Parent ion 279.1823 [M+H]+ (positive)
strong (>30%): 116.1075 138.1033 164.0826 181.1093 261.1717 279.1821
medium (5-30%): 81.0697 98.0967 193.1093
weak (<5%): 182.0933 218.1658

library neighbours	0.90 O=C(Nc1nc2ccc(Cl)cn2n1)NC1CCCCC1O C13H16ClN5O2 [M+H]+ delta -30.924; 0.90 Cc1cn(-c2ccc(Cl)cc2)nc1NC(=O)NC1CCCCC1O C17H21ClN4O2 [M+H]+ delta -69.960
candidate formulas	C11H23FN4O3 (-1.4 ppm), C14H22N4O2 (+2.7 ppm), C9H23ClN8 (+5.8 ppm), C13H26O6 (+7.5 ppm); 8 CHNOPSFCl formulas within 10 ppm
formula	C14H22N4O2
precursor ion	C14H23N4O2+
groups	alcohol, urea, pyrazole
smiles	Cn1nc(NC(=O)NCC2CCCC2O)cc1C1CC1
instrument	Bruker timsTOF Pro 2
collision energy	20 eV
ccs	170.8
